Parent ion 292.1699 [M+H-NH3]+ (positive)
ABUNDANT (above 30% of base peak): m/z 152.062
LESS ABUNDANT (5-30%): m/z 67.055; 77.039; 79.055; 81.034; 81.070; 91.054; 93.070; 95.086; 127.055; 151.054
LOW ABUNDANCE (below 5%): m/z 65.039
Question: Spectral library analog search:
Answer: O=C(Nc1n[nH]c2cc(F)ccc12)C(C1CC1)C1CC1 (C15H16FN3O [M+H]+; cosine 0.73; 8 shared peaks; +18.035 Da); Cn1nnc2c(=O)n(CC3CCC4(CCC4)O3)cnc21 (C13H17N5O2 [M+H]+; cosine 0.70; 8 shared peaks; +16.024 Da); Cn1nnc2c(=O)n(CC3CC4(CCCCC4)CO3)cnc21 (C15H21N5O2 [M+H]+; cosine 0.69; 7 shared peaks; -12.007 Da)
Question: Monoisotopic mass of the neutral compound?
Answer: 308.1889
Question: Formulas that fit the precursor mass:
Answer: C20H24N2O (+1.0 ppm), C15H30FO3P (-8.1 ppm), C17H28N2OS (-9.9 ppm); 17 CHNOPSFCl formulas within 10 ppm
Question: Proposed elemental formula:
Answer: C20H24N2O
Question: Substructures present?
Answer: amide; primary amine; benzene ring
Question: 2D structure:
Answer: NCC(NC(=O)C1C2CCCCC21)c1ccc2ccccc2c1
Question: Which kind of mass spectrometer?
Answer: Bruker timsTOF Pro 2
Question: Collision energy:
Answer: 60 eV
Question: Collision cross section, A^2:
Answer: 177.3
